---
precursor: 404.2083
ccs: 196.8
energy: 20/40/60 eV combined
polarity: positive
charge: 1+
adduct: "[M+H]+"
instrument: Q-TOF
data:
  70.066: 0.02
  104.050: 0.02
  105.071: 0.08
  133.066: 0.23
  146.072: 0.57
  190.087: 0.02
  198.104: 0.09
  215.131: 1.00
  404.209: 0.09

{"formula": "C23H25N5O2", "smiles": "c1ccccc1-c1n[nH]c(C2CCCN2C(=O)CNC(=O)c2cc(C)cc(C)c2)n1", "name": "3,5-dimethyl-N-{2-oxo-2-[2-(3-phenyl-1H-1,2,4-triazol-5-yl)pyrrolidin-1-yl]ethyl}benzamide"}
